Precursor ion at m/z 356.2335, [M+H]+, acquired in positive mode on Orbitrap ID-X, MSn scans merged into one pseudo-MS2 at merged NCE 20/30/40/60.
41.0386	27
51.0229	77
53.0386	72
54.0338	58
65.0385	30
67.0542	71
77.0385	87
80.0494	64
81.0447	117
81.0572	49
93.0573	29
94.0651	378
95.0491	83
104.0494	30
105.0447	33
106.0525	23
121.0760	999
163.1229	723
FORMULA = C21H29N3O2
DIAGNOSTIC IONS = 77.0385 = phenyl
SMILES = CC(C)Oc1cccc(CC(=O)NC2CCCc3cn(C(C)C)nc32)c1
NAME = N-[2-(propan-2-yl)-4,5,6,7-tetrahydro-2H-indazol-7-yl]-2-[3-(propan-2-yloxy)phenyl]acetamide
